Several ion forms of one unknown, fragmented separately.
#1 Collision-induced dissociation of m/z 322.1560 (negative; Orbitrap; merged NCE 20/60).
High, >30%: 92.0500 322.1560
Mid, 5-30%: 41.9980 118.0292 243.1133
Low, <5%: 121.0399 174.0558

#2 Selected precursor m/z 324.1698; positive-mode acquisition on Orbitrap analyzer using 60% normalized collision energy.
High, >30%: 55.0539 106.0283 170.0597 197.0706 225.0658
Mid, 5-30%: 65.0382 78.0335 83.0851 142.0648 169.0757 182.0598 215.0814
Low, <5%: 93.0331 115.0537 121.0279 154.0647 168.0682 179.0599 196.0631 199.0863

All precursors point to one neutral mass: 323.1633 from 322.1560 as [M-H]-; 323.1625 from 324.1698 as [M+H]+.
Question: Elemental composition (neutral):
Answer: C19H21N3O2
Question: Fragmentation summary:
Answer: from the [M+H]+ precursor, 225.0658 C13H9N2O2+; 197.0706 C12H9N2O+; 170.0597 C11H8NO+; 106.0283 C6H4NO+; 55.0539 C4H7+
Question: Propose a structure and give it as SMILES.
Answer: O=C(Nc1cccc(C(=O)NC2CCCCC2)c1)c1cccnc1
